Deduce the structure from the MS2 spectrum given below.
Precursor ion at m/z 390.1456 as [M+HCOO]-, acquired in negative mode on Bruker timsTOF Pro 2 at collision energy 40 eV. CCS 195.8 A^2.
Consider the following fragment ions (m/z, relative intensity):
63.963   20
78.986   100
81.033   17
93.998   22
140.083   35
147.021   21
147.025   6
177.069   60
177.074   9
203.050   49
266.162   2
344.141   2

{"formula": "C13H23N5O4S", "smiles": "COCCn1cc(NC(=O)NC2CCN(S(C)(=O)=O)CC2)cn1"}
